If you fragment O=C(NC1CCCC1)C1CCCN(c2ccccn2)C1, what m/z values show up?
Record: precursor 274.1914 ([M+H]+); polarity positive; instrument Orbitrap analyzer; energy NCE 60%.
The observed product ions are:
[67.0539,11] = C5H7+, [96.0440,23] = C5H6NO+, [107.0600,33] = C6H7N2+, [121.0757,18] = C7H9N2+, [133.0756,47] = C8H9N2+, [161.1070,100] = C10H13N2+, [188.1180,11] = C11H14N3+, [189.1020,13] = C11H13N2O+
